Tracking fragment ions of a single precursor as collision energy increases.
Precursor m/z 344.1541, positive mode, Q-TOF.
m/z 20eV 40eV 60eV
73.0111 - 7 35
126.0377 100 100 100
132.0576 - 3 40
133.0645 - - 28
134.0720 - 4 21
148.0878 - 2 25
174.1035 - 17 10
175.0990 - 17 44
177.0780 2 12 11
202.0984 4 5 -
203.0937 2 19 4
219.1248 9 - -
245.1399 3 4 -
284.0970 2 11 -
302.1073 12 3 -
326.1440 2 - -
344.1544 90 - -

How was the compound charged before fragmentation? [M+H]+. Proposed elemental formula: C17H21N5OS. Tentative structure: C(C)(C)n1ncc2c(C(=O)NC(C)c3ncc(C)s3)cc(C)nc21.
